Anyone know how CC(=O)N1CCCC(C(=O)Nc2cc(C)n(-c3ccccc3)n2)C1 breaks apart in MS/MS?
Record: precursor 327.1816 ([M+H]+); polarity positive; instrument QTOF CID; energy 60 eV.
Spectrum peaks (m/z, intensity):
[84.0817 1.00],[112.0763 0.92],[117.0580 0.14],[130.0660 0.19],[132.0755 0.14],[133.0771 0.15],[157.0770 0.13],[174.1033 0.37]
